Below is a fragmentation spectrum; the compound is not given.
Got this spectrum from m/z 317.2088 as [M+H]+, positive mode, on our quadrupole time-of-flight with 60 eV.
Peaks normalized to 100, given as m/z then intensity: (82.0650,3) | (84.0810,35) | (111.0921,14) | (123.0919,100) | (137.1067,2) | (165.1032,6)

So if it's [M+H]+, the molecule itself is 317.2088 - 1.0073 = 316.2015 Da.
10 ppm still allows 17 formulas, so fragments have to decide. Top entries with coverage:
C16H24N6O +1.2 ppm, 100%
C13H25FN6O2 -2.5 ppm, 100%
C14H29N4O2P -4.1 ppm, 100%
C13H28N6OS -9.5 ppm, 100%
Fragment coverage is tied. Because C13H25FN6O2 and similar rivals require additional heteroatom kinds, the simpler C16H24N6O is chosen (+1.2 ppm; RDBE 8).
Major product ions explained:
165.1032 C9H13N2O+, loss of C7H12N4
123.0919 C7H11N2+, loss of C9H14N4O
111.0921 C6H11N2+, loss of C10H14N4O
84.0810 C5H10N+, loss of C11H15N5O; tetrahydropyridinium (piperidine type)
82.0650 C5H8N+, loss of C11H17N5O
Which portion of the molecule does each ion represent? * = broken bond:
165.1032 *C(=O)CCc1c(C)nn(C)c1C
123.0919 *Cc1c(C)nn(C)c1C
111.0921 *c1c(C)nn(C)c1C
84.0810 *C1CCCN(*)C1
ID: n1cncn1C1CCCN(C(=O)CCc2c(C)nn(C)c2C)C1  FORMULA: C16H24N6O
